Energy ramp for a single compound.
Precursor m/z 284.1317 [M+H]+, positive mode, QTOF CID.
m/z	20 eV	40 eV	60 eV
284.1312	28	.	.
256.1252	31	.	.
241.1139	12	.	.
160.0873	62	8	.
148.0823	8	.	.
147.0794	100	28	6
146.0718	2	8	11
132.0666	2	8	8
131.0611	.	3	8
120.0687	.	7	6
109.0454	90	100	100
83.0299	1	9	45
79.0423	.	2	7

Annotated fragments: 109.0454 C7H6F+. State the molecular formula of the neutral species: C15H14FN5. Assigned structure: Cc1nnnn1-c1cccc(NCc2ccccc2F)c1.
